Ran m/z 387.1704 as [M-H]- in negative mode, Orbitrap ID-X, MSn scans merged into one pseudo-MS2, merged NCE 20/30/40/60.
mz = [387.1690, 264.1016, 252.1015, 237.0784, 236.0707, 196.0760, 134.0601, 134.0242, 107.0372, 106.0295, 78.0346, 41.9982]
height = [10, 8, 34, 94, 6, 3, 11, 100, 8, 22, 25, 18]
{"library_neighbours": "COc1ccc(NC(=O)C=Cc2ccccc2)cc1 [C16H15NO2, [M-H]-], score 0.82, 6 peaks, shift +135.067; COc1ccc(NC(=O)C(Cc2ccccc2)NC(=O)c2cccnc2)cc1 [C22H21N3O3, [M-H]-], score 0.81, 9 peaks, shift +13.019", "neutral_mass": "388.1787", "candidate_formulas": "C19H24F4N2O2 (+0.7 ppm), C21H28ClF3O (-1.0 ppm), C24H24N2O3 (-2.6 ppm), C11H23F3N8O4 (-4.5 ppm); 48 CHNOPSFCl formulas within 5 ppm", "formula": "C24H24N2O3", "fragments": "252.1015 C16H14NO2-; 237.0784 C15H11NO2-; 134.0242 C7H4NO2-; 106.0295 C6H4NO-; 78.0346 C5H4N-", "diagnostic_ions": "41.9982 = cyanate", "smiles": "COc1ccc(NC(=O)C(Cc2ccccc2)NC(=O)c2ccc(C)cc2)cc1"}
